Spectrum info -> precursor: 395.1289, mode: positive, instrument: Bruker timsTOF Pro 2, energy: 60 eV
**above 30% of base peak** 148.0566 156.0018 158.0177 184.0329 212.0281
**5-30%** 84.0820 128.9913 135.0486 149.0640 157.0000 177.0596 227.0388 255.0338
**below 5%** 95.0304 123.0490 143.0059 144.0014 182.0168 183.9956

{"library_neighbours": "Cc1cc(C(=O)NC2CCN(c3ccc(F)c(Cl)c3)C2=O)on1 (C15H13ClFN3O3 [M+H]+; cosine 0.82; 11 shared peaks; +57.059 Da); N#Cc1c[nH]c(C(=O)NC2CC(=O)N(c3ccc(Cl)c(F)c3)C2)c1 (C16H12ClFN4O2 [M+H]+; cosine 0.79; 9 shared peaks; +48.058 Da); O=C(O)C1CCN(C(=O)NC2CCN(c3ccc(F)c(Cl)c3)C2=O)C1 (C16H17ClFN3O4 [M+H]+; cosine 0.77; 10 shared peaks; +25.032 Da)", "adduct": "[M+H]+", "formula": "C18H20ClFN4O3", "fragments": "212.0281 C10H8ClFNO+; 184.0329 C9H8ClFN+; 158.0177 C7H6ClFN+; 156.0018 C7H4ClFN+; 148.0566 C9H7FN+", "groups": "lactam; urea; benzene ring; aryl fluoride; aryl chloride", "smiles": "O=C1CN(C(=O)NC2CCN(c3ccc(F)c(Cl)c3)C2=O)CN1CC1CC1"}
